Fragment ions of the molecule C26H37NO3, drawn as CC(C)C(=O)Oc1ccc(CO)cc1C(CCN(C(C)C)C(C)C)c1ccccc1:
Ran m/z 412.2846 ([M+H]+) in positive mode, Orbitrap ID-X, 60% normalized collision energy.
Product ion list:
++ (5–30 %): [91.0542 [C7H7+], 222.1281]
+++ (> 30 %): [165.0700 [C13H9+], 167.0857 [C13H11+], 178.0780 [C14H10+], 193.1014 [C15H13+], 195.0807 [C14H11O+], 223.1122 [C16H15O+]]
